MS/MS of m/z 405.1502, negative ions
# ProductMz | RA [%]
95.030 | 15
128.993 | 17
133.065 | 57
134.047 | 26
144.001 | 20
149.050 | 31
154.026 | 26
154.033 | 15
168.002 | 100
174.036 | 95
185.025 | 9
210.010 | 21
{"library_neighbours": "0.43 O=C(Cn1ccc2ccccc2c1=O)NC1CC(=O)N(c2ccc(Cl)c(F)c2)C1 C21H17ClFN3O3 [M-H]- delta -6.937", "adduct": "[M-H]-", "candidate_formulas": "C20H24ClFN4O2 (+0.7 ppm), C10H27FN8O4S2 (-1.5 ppm), C15H27ClF4N4S (-1.6 ppm), C10H24F2N8O5S (+4.0 ppm); 154 CHNOPSFCl formulas within 10 ppm", "formula": "C20H24ClFN4O2", "precursor_ion": "C20H23ClFN4O2-", "groups": "amide; lactam; benzene ring; pyrazole; aryl fluoride; aryl chloride", "smiles": "Cc1nn(C(C)C)c(C)c1CC(=O)NC1CC(=O)N(c2ccc(Cl)c(F)c2)C1", "instrument": "Bruker timsTOF Pro 2", "collision_energy": "60 eV", "ccs": "201.5"}
